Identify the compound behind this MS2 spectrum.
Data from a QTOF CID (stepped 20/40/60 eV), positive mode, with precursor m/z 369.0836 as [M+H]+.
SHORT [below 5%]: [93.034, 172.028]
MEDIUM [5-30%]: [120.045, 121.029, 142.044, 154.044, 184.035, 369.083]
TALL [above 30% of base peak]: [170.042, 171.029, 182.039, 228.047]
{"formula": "C15H14F2N4O3S", "smiles": "c1(OC(F)F)ccc(C(=O)NC(=O)CSc2nncn2C2CC2)cc1", "name": "N-{2-[(4-cyclopropyl-4H-1,2,4-triazol-3-yl)sulfanyl]acetyl}-4-(difluoromethoxy)benzamide"}
